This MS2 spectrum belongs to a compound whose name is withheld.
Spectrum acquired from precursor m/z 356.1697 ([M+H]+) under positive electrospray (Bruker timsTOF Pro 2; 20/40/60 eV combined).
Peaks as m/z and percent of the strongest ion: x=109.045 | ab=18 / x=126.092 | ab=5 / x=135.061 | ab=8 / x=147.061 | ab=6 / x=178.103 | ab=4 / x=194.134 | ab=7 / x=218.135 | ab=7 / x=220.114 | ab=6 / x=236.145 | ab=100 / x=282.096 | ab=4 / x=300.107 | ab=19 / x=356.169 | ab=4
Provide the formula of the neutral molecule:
C18H26FNO3S
Connectivity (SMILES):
CC(C)(C)S(=O)(=O)CC(=O)N1CCC(Cc2cccc(F)c2)CC1
